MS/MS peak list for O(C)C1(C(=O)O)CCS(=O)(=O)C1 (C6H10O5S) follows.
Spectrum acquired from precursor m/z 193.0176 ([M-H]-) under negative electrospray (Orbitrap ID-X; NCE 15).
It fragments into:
63.9620 221
97.0290 262
117.0011 296
149.0264 116
160.9907 999
193.0169 410
